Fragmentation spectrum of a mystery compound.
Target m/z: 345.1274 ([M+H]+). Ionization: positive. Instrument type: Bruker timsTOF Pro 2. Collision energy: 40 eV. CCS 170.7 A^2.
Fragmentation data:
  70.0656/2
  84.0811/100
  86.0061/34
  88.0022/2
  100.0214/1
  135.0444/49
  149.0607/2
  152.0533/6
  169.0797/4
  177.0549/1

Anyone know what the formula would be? C18H20N2O3S
SMILES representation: O=C(CCc1ccc2c(c1)OCO2)N1CCCCC1c1nccs1
